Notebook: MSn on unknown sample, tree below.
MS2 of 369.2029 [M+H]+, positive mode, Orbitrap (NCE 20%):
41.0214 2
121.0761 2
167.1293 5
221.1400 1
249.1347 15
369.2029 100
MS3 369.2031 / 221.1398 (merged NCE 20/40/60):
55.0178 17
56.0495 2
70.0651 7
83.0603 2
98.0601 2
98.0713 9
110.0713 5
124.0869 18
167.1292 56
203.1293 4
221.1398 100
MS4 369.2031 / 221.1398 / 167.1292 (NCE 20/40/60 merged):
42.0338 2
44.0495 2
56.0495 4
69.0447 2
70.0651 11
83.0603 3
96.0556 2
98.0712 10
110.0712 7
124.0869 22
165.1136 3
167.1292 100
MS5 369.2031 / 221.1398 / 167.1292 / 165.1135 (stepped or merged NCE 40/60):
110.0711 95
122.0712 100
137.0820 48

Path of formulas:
C19H25N6O2+, minus C8H8N2O gives C11H17N4O+, minus C3H2O gives C8H15N4+, minus H2 gives C8H13N4+
formula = C19H24N6O2
smiles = CN1C(=O)CC(C(=O)N2CCN(c3nccn3C)CC2)C1c1cccnc1
